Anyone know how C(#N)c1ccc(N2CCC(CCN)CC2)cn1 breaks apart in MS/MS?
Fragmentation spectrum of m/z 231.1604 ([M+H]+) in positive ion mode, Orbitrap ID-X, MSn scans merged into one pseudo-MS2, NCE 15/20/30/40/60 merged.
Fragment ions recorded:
# mz	INTENSITY	Annotation
55.0543	22	C4H7+
76.0181	3	C5H2N+
103.0291	3	C6H3N2+
130.0400	14	C7H4N3+
132.0557	14	C7H6N3+
146.0713	5	C8H8N3+
158.0713	10	C9H8N3+
186.1026	7	C11H12N3+
214.1339	100	C13H16N3+
231.1603	19	C13H19N4+
